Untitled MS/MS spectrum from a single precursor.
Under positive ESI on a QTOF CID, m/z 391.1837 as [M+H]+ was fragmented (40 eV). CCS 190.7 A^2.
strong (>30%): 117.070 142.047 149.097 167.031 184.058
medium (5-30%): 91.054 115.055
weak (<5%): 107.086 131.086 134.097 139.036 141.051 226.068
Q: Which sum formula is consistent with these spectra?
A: C21H24F2N2O3
Q: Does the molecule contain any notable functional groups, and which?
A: amide; methoxy; benzene ring; aryl fluoride
Q: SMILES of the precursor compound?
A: C(OC)C(C)(NC(=O)CC(NC(C)=O)c1c(F)cccc1F)c1ccccc1
